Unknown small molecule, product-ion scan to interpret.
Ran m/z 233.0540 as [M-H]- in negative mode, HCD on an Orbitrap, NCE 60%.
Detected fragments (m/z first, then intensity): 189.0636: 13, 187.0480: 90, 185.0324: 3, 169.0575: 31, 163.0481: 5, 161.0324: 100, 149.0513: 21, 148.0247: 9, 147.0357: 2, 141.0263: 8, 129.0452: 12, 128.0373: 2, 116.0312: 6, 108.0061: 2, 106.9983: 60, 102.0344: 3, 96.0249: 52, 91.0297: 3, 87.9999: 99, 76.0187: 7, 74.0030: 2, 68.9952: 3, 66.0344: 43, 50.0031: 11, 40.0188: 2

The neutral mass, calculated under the [M-H]- assumption, is 233.0540 + 1.0073 = 234.0613 Da.
Searched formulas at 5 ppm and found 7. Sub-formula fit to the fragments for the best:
C7H6N8O2 -0.4 ppm, 49%
C9H9F3N2O2 -1.4 ppm, 97%
C12H8F2N2O +3.4 ppm, 52%
C10H13F2O2P -3.6 ppm, 18%
C9H9F3N2O2 accounts for m/z 161.0324 as C6H4F3N2-, something the runner-up C12H8F2N2O cannot do.
C9H9F3N2O2 explains the most fragment signal, so it is taken as the formula (-1.4 ppm, 5 rings plus double bonds).
Product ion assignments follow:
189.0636 C8H8F3N2-, loss of carbon dioxide (CO2)
187.0480 C8H6F3N2-, loss of formic acid (or H2O + CO) (CH2O2)
169.0575 C8H7F2N2-, loss of CHFO2
163.0481 C6H6F3N2-, loss of C3H2O2
161.0324 C6H4F3N2-, loss of C3H4O2
149.0513 C8H6FN2-, loss of CH2F2O2
148.0247 C5H3F3N2-, loss of C4H5O2
141.0263 C6H3F2N2-, loss of C3H5FO2
129.0452 C8H5N2-, loss of CH3F3O2
Substructure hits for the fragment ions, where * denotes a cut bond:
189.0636 *c1c(C(F)(F)F)nc2n1CCCC2
187.0480 *c1c(C(F)(F)F)nc2n1CCCC2
These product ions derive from O=C(O)c1c(C(F)(F)F)nc2n1CCCC2, molecular formula C9H9F3N2O2.
